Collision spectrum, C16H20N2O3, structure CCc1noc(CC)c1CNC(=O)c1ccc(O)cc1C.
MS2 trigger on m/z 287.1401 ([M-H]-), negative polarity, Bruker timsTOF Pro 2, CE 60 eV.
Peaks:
m/z,Relative intensity
92.026,12
106.042,17
107.049,100
117.022,7
131.038,8
132.046,43
